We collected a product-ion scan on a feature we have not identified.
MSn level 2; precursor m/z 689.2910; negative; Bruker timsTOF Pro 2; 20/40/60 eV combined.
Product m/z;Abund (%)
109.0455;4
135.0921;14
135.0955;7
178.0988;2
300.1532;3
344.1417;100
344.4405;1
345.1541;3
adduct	[2M-H]-
formula	C18H20FN3O3
smiles	C1CCCC1n1ccc(C(=O)NC(Cc2ccc(F)cc2)C(=O)O)n1
